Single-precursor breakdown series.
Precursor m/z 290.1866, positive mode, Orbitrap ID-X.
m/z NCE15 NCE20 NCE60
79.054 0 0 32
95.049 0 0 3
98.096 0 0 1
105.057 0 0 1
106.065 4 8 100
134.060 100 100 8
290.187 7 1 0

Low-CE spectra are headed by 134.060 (C8H8NO+); high-CE spectra are headed by 106.065 (C7H8N+).
1. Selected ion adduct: [M+H]+
2. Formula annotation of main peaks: 134.060 C8H8NO+; 106.065 C7H8N+; 79.054 C6H7+
3. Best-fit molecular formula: C16H23N3O2
4. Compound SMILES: C1(c2[nH]ccc2C(=O)NCC2CCN(C(C)=O)CC2)CC1
